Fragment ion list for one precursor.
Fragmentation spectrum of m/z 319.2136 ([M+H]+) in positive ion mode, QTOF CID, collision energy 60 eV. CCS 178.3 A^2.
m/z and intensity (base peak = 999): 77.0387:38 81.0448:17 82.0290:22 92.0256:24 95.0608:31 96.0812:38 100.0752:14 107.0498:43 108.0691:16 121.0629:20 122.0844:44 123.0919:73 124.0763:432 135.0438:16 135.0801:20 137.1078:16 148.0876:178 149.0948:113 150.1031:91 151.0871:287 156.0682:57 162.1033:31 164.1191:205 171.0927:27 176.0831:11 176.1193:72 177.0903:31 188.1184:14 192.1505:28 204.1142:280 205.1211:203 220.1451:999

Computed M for [M+H]+: 319.2136 - 1.0073 = 318.2063
Candidates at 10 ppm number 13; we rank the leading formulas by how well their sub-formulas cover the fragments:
C17H26N4O2 +2.3 ppm, 100%
C10H23FN10O +7.2 ppm, 92%
C15H31N2O3P -2.8 ppm, 70%
C12H27ClN8 +5.0 ppm, 56%
C16H31ClN2O2 -3.4 ppm, 48%
Taking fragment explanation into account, C17H26N4O2 ranks highest (+2.3 ppm; RDBE 7).
Breaking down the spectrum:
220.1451 C12H18N3O+, loss of C5H9NO
204.1142 C11H14N3O+, loss of C6H13NO
164.1191 C9H14N3+, loss of C8H13NO2
151.0871 C8H11N2O+, loss of C9H16N2O
149.0948 C10H13O+, loss of C7H14N4O
148.0876 C8H10N3+, loss of C9H17NO2
124.0763 C7H10NO+, loss of C10H17N3O
The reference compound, CC(C)c1nccc(N2CCCC(O)(C(=O)N3CCCC3)C2)n1, has the formula C17H26N4O2.
